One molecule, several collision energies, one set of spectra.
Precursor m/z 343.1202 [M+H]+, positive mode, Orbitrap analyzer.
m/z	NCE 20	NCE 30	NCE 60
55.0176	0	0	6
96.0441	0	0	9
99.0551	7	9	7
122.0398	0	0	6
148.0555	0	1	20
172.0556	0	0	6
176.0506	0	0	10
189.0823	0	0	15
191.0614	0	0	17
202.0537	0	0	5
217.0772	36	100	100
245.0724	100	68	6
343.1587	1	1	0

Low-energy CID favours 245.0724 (C13H10FN2O2+), whereas high-energy CID favours 217.0772 (C12H10FN2O+).
Q: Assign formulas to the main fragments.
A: 245.0724 C13H10FN2O2+; 217.0772 C12H10FN2O+; 191.0614 C10H8FN2O+; 189.0823 C11H10FN2+
Q: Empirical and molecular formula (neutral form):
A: C17H15FN4O3
Q: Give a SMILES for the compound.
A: Cc1cc(NC(=O)C(C)n2nc(-c3ccc(F)cc3)ccc2=O)on1
